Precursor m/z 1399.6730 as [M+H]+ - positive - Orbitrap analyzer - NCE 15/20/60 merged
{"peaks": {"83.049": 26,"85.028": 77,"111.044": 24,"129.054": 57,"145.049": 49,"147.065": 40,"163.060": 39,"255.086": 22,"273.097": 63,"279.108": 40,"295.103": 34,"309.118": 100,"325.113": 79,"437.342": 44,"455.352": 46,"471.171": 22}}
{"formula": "C65H106O32", "smiles": "CC1OC(OC2C(OC3CCC4(C)C(CCC5(C)C4CC=C4C6CC(C)(C)CCC6(C(=O)OC6OC(COC7OC(CO)C(O)C(O)C7O)C(O)C(O)C6O)CCC45C)C3(C)CO)OCC(O)C2O)C(O)C(OC2OC(CO)C(OC3OC(CO)C(O)C(O)C3O)C(O)C2O)C1O", "name": "Macranthoidin B"}
